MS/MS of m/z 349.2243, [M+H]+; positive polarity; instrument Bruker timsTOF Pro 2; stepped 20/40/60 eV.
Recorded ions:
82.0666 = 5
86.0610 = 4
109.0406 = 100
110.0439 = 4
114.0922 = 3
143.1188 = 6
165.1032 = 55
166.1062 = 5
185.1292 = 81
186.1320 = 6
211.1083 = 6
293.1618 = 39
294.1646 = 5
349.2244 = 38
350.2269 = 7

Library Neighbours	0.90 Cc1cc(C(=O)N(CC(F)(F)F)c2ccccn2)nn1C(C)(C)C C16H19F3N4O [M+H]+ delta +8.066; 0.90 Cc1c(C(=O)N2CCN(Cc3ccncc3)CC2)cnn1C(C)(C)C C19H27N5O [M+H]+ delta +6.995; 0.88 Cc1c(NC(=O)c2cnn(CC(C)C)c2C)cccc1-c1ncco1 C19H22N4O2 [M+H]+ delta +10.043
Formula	C18H28N4O3
Smiles	CC(=O)N1CCOC2CCN(C(=O)c3cn(C(C)(C)C)nc3C)CC21
